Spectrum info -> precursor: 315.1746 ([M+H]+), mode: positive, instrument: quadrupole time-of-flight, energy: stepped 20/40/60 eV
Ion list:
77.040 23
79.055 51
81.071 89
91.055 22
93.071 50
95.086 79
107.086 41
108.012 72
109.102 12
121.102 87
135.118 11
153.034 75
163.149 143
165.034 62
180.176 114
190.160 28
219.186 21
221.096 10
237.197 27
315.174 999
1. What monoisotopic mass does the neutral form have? 314.1664
2. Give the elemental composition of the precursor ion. C15H27N2O3S+
3. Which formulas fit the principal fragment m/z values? 180.176 C12H22N+; 163.149 C12H19+; 121.102 C9H13+; 108.012 C2H6NO2S+; 95.086 C7H11+; 93.071 C7H9+; 81.071 C6H9+; 79.055 C6H7+
4. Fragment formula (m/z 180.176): C12H22N+
5. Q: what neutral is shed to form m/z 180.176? C3H5NO3S
6. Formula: C15H26N2O3S
7. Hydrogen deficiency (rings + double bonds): 4
8. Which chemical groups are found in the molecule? amide, sulfonamide, pyrrolidine
9. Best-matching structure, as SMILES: CS(=O)(=O)NCC(=O)N1CCCC1CC1CC2CCC1C2
10. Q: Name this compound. N-{2-[2-({bicyclo[2.2.1]heptan-2-yl}methyl)pyrrolidin-1-yl]-2-oxoethyl}methanesulfonamide
